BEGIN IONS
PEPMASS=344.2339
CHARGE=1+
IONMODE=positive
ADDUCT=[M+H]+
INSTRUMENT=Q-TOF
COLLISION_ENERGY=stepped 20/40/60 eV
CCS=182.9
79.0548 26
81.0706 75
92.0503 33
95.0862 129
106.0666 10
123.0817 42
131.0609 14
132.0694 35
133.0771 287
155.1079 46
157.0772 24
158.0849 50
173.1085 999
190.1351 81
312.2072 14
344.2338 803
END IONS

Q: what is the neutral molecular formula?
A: C20H29N3O2
Q: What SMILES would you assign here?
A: COC1CCCC(CC(=O)NC(C)(C)c2nc3ccccc3n2C)C1
